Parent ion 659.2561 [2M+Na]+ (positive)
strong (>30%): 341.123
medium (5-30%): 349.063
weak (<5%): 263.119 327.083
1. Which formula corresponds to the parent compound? C15H18N4O4
2. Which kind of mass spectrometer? Bruker timsTOF Pro 2
3. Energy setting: 20/40/60 eV combined
4. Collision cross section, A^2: 237.1
